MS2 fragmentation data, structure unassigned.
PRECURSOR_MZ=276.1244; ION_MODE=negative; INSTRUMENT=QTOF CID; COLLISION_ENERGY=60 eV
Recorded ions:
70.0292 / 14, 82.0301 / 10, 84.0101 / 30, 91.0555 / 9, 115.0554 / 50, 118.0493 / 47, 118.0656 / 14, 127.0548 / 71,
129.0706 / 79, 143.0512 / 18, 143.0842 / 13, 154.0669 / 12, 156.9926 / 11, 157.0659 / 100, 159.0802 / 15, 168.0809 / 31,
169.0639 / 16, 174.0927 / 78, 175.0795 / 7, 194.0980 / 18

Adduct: [M-H]-
Formula: C15H19NO4
Smiles: CC(O)(CNC(=O)C1CCc2ccccc2C1)C(=O)O
Name: 2-hydroxy-2-methyl-3-[(1,2,3,4-tetrahydronaphthalen-2-yl)formamido]propanoic acid
